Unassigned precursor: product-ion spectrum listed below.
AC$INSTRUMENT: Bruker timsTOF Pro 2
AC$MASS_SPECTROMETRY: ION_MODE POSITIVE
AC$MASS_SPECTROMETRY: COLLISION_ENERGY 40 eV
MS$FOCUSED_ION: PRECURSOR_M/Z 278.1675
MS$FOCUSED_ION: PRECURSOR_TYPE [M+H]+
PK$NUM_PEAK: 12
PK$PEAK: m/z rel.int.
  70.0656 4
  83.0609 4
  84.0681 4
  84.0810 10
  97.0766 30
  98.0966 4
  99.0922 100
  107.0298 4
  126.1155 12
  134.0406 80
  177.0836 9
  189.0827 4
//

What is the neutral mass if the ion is [M+H]+? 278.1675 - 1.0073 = 277.1602 Da.
Note: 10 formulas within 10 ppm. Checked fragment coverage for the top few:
C15H23N3S -3.8 ppm, 63%
C15H20FN3O +4.3 ppm, 100%
C18H19N3 +8.4 ppm, 63%
C8H17F2N9 +9.8 ppm, 68%
Given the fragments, C15H20FN3O is the most plausible formula (+4.3 ppm; RDBE 7).
Key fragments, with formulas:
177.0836 C10H10FN2+, loss of C5H11NO
134.0406 C8H5FN+, loss of C7H16N2O
126.1155 C7H14N2+, loss of C8H7FNO
99.0922 C5H11N2+, loss of C10H10FNO
97.0766 C5H9N2+, loss of C10H12FNO
84.0810 C5H10N+, loss of C10H11FN2O
83.0609 C4H7N2+, loss of C11H14FNO
What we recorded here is 5-fluoro-2-{[4-(2-hydroxypropyl)piperazin-1-yl]methyl}benzonitrile, with formula C15H20FN3O and SMILES CC(O)CN1CCN(Cc2ccc(F)cc2C#N)CC1.
